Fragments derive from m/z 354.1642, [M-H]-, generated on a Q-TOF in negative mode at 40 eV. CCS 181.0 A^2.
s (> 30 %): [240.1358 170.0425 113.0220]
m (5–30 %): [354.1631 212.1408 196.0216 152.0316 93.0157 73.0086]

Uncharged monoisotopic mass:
355.1707
What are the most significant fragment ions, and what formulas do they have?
240.1358 C11H18N3O3-; 212.1408 C10H18N3O2-; 196.0216 C9H4F2NO2-; 170.0425 C8H6F2NO-; 152.0316 C8H4F2N-; 113.0220 C6H3F2-; 73.0086 C6H-
Top-ranked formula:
C17H23F2N3O3
Structure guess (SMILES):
CN(C)C1(CNC(=O)CNC(=O)c2cc(F)cc(F)c2)CCOCC1
